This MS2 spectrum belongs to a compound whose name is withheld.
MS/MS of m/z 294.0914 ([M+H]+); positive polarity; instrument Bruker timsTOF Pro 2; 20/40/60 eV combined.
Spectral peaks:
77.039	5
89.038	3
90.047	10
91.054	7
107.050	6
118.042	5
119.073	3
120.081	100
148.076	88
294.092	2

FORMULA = C13H15N3O3S
NAME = 4-[(2-methanesulfonyl-1H-imidazol-1-yl)methyl]-N-methylbenzamide
SMILES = CNC(=O)c1ccc(Cn2ccnc2S(C)(=O)=O)cc1
